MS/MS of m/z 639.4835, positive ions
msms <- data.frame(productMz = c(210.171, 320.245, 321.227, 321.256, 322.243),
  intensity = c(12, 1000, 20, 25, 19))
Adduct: [2M+H]+
Formula: C17H29N5O
Fragments: 320.245 C17H30N5O+
Smiles: Cc1c(C(=O)NCC2CCCC(C)C2)nnn1C1CCNCC1
Instrument: Bruker timsTOF Pro 2
Collision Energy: 20 eV
Ccs: 287.0
